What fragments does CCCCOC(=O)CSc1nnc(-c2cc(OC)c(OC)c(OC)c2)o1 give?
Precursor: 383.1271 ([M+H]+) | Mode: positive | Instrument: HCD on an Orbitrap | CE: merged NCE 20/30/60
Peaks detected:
Large (over 30%): 178.050, 193.073, 195.065, 225.045, 281.059 [C12H13N2O4S+], 309.054 [C13H13N2O5S+], 327.064 [C13H15N2O6S+], 383.127 [C17H23N2O6S+].
